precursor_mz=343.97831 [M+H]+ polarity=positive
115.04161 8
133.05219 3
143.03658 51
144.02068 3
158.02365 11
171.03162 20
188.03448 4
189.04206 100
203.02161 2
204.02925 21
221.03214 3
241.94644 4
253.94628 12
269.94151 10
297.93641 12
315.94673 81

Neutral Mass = 342.9705
Formula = C12H10INO3
Precursor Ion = C12H11INO3+
Fragments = 315.94673 C10H7INO3+; 297.93641 C10H5INO2+; 269.94151 C9H5INO+; 253.94628 C9H5IN+; 189.04206 C10H7NO3+; 171.03162 C10H5NO2+; 158.02365 C9H4NO2+; 143.03658 C9H5NO+
Smiles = CCOC(=O)c1c[nH]c2c(I)cccc2c1=O
Instrument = Orbitrap ID-X
Collision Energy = 60% (normalized)
